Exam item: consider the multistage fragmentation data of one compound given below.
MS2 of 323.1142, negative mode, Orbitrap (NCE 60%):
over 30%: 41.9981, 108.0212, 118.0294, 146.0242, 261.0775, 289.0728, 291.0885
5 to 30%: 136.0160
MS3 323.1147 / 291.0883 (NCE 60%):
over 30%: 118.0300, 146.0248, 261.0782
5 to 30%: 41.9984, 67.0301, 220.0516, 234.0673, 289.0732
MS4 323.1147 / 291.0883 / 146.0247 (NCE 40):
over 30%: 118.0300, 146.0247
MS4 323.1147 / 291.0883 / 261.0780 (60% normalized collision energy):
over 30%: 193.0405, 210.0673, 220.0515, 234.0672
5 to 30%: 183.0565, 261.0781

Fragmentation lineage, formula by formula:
C17H15N4O3-, minus CH4O gives C16H11N4O2-, minus C8H7N3 gives C8H4NO2-
C17H15N4O3-, minus CH4O gives C16H11N4O2-, minus CH2O gives C15H9N4O-
Adduct	[M-H]-
Formula	C17H16N4O3
Smiles	COc1ccc(O)c(C(=O)NCc2ccc(-n3ccnc3)nc2)c1
